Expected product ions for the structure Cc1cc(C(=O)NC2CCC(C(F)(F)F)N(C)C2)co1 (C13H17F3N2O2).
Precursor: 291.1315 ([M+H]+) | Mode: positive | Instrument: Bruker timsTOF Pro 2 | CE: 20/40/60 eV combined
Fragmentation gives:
30-100%: m/z 109.029 / 166.084 / 291.132
5-30%: m/z 81.034 / 112.037 / 138.053
0-5%: m/z 82.065 / 96.081 / 97.089
CCS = 159.1
